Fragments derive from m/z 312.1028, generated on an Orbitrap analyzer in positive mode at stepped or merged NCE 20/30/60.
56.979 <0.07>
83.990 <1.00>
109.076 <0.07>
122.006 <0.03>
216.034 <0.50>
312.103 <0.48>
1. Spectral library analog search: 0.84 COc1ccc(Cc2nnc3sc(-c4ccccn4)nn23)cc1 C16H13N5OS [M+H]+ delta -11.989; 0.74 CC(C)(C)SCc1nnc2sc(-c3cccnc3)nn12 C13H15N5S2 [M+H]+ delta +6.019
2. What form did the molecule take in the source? [M+H]+
3. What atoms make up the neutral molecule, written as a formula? C14H13N7S
4. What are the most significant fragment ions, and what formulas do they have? 216.034 C9H6N5S+; 109.076 C6H9N2+
5. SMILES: c1cnccc1-c1nn2c(Cn3nc(C)cc3C)nnc2s1
